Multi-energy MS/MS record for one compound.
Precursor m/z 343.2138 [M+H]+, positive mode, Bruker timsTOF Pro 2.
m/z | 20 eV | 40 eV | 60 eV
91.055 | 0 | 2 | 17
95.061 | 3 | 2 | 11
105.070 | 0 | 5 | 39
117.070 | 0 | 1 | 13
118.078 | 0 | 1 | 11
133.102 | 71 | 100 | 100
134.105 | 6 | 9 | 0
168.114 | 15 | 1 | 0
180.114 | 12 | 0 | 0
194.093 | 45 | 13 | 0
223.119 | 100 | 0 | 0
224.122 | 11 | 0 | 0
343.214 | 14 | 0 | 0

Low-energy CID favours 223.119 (C10H15N4O2+), whereas high-energy CID favours 133.102 (C10H13+).
Question: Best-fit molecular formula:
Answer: C19H26N4O2
Question: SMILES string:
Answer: Cc1cc(C)c(CNC(=O)N2CCOC(c3ccnn3C)C2)c(C)c1
